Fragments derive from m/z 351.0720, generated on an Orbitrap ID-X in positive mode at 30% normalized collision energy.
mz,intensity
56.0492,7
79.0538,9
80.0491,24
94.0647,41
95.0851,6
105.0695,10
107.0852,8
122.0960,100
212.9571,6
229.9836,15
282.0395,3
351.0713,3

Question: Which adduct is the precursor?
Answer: [M+H]+
Question: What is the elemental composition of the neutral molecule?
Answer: C17H16ClFN2OS
Question: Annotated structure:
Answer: O=C(NN=CC1CC2CCC1C2)c1sc2cc(F)ccc2c1Cl
